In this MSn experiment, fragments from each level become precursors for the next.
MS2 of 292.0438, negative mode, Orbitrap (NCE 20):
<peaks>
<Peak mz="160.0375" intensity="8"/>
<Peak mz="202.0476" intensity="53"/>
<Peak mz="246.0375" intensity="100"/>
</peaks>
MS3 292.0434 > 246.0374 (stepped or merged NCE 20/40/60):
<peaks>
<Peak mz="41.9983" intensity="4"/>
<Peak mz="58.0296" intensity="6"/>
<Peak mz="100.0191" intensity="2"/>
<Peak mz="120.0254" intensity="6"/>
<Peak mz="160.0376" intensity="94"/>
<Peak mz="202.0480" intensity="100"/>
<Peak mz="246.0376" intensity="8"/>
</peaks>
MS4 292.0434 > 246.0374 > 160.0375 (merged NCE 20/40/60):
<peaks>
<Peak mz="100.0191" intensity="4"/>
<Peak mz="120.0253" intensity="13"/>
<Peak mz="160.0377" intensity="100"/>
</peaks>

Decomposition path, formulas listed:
C11H9F3NO5- -(CH2O2)-> C10H7F3NO3- -(C3H2O3)-> C7H5F3N-
Question: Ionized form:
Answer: [M+HCOO]-
Question: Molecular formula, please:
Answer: C10H8F3NO3
Question: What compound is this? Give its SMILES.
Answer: CC(=O)Nc1cc(C(=O)O)cc(C(F)(F)F)c1
